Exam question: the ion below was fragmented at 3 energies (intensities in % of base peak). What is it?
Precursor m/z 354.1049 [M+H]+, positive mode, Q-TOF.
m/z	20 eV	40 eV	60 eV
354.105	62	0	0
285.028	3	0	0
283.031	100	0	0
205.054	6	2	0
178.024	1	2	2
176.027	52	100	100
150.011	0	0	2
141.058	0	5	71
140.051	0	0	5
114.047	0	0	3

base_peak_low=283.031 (C12H12ClN2O2S+); base_peak_high=176.027 (C10H7ClN+)
Fragments: 283.031 C12H12ClN2O2S+; 176.027 C10H7ClN+; 141.058 C10H7N+
Formula: C16H20ClN3O2S
Smiles: O=S(=O)(CCNCc1ccc(Cl)c2cccnc12)N1CCCC1
Name: [(5-chloroquinolin-8-yl)methyl][2-(pyrrolidine-1-sulfonyl)ethyl]amine
